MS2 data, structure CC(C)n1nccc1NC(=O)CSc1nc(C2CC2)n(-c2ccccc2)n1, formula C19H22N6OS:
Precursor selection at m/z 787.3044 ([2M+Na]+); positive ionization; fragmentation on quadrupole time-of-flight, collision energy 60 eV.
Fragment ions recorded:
208.0849 | 12 "C11H11N3Na+"; 220.0494 | 8; 280.0516 | 2 "C13H11N3NaOS+"; 405.1469 | 100 "C19H22N6NaOS+"
